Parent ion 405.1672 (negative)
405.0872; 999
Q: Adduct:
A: [M+Cl]-
Q: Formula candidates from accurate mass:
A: C18H25F3N4O (-0.7 ppm), C15H26N6O5 (+3.6 ppm), C13H28F2N6O2S (+4.2 ppm); 28 CHNOPSFCl formulas within 5 ppm
Q: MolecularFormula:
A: C18H25F3N4O
Q: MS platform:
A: Orbitrap ID-X
Q: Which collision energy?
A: NCE 20%
